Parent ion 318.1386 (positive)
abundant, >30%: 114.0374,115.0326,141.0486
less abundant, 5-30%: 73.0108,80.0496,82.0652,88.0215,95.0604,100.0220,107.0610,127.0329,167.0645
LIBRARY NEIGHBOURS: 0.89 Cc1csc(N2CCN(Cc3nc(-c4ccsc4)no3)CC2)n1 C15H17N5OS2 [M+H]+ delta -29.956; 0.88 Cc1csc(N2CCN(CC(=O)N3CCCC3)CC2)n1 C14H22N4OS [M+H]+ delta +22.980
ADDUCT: [M+H]+
FORMULA: C15H19N5OS
PRECURSOR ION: C15H20N5OS+
SMILES: c1(N2CCN(CC(=O)Nc3cccnc3)CC2)nc(C)cs1
INSTRUMENT: Bruker timsTOF Pro 2
COLLISION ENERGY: 60 eV
CCS: 177.8
